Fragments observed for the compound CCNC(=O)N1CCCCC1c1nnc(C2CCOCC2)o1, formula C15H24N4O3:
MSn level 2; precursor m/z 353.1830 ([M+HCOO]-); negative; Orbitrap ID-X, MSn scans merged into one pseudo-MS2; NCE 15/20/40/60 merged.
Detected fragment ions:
307.178,100|209.130,5|128.072,12|98.061,4|44.998,13|41.998,79
